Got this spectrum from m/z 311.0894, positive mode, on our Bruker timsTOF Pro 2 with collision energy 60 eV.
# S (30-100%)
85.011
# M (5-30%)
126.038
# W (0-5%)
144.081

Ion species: [M+H]+
Which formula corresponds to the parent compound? C14H18N2O2S2
SMILES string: CCS(=O)(=O)c1ccccc1NCc1nc(C)sc1C
